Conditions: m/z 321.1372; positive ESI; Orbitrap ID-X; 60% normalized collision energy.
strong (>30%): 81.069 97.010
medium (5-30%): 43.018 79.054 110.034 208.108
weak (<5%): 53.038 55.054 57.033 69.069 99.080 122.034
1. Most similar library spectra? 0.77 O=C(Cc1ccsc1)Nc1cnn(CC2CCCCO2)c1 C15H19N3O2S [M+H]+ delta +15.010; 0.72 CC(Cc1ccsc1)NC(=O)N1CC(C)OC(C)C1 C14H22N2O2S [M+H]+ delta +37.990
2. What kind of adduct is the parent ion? [M+H]+
3. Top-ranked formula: C15H20N4O2S
4. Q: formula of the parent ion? C15H21N4O2S+
5. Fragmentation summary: 208.108 C10H14N3O2+; 97.010 C5H5S+; 81.069 C6H9+; 79.054 C6H7+; 43.018 C2H3O+
6. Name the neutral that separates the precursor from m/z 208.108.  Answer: C5H7NS
7. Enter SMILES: O=C(NCc1cccs1)Nc1cnn(CC2CCCCO2)c1
